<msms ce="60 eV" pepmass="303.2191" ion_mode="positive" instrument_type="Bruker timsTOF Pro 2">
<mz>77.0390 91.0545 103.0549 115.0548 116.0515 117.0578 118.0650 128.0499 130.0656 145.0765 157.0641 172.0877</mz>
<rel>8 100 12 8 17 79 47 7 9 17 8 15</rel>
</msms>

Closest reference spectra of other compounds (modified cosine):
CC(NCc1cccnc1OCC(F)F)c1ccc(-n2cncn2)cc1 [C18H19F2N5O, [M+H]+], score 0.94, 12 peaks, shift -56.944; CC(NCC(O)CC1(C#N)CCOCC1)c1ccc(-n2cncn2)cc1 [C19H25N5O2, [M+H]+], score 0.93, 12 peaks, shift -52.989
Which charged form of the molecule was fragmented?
[M+H]+
Identify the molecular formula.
C17H26N4O
Ion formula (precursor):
C17H27N4O+
Formula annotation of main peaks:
172.0877 C10H10N3+, 130.0656 C9H8N+, 118.0650 C8H8N+, 117.0578 C8H7N+, 116.0515 C8H6N+, 115.0548 C9H7+, 103.0549 C8H7+, 91.0545 C7H7+
Diagnostic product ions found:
91.0545 = benzyl/tropylium; 77.0390 = phenyl
Inferred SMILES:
CCC(CC)(CNC(C)c1ccc(-n2cncn2)cc1)OC
